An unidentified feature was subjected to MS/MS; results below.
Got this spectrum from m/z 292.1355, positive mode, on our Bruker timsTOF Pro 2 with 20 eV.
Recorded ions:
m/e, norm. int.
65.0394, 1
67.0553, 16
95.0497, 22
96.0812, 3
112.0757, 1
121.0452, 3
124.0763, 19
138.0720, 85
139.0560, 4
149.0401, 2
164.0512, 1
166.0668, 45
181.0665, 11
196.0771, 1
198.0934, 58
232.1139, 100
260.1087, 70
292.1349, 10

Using [M+H]+, the arithmetic 292.1355 - 1.0073 gives 291.1282 Da for M.
Neutral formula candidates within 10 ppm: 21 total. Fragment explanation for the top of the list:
C7H20F2N5O3P +3.6 ppm, 86%
C16H18FNO3 +4.0 ppm, 96%
C10H19FN5O2P +7.5 ppm, 96%
C9H15F2N7O2 +9.3 ppm, 96%
Coverage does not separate C16H18FNO3 from C9H15F2N7O2; the formula is C16H18FNO3 (+4.0 ppm, RDBE 8).
Main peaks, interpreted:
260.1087 C15H15FNO2+, loss of methanol (CH4O)
232.1139 C14H15FNO+, loss of C2H4O2
198.0934 C10H13FNO2+, loss of C6H6O
166.0668 C9H9FNO+, loss of C7H10O2
138.0720 C8H9FN+, loss of C8H10O3
95.0497 C6H7O+, loss of C10H12FNO2
67.0553 C5H7+, loss of C11H12FNO3
Fragment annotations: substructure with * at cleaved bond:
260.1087 *C(=O)C(CNC(=O)C1CC=CC1)c1ccc(F)cc1
232.1139 *C(CNC(=O)C1CC=CC1)c1ccc(F)cc1
198.0934 *NCC(C(=O)OC)c1ccc(F)cc1
138.0720 *NCC(*)c1ccc(F)cc1
Spectrum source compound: COC(=O)C(CNC(=O)C1CC=CC1)c1ccc(F)cc1, C16H18FNO3.
Heads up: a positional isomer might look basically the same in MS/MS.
